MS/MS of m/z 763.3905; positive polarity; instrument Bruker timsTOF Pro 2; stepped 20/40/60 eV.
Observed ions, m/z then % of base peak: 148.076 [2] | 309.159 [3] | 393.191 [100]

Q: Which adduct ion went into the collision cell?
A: [2M+Na]+
Q: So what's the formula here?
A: C20H26N4O3
Q: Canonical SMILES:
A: Cc1nc(C2(NC(=O)CN3CCOc4ccccc43)CCCCCC2)no1
